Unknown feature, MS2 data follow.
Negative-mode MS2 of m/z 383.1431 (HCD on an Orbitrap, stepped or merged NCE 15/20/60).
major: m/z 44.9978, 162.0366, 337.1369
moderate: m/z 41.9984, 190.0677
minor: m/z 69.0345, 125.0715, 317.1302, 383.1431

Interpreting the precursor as [M+HCOO]- gives M = 383.1431 - 44.9982, i.e. 338.1449 Da.
Elemental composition C17H20F2N2O3 (+2.1 ppm, RDBE 8), picked from 25 formulas within 5 ppm.
Observed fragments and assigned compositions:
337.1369 C17H19F2N2O3-, loss of formic acid from the adduct (CH2O2)
190.0677 C11H9FNO-, loss of C7H12FNO4
162.0366 C9H5FNO-, loss of C9H16FNO4
125.0715 C6H9N2O-, loss of C12H12F2O4
41.9984 CNO-, loss of C17H21F2NO4; cyanate
Assign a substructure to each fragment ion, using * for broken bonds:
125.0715 *N1CCC(*)(C(N)=O)CC1
The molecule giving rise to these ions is NC(=O)C1(O)CCN(C(=O)C2(c3ccc(F)cc3F)CCC2)CC1 (C17H20F2N2O3).
